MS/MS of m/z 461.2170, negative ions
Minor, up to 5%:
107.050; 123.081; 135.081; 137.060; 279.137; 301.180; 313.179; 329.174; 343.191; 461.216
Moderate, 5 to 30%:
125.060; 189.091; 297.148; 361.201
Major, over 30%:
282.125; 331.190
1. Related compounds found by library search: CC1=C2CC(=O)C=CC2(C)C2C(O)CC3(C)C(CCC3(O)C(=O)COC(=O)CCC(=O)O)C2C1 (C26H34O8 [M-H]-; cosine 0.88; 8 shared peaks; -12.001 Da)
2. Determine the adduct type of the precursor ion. [M-H]-
3. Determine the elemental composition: C25H34O8
4. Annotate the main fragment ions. 331.190 C20H27O4-; 297.148 C19H21O3-; 282.125 C18H18O3-
5. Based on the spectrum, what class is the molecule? Pregnane steroids
6. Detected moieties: carboxylic acid, ester, ketone, alcohol, steroid-type tetracycle
7. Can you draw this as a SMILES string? C(CC(=O)O)C(=O)OCC(=O)C1(O)CCC2C3CCC4=CC(=O)CCC4(C)C3C(O)CC21C
8. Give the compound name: hydrocortisone hemisuccinate
9. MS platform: Orbitrap ID-X
10. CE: stepped or merged NCE 15/20/60
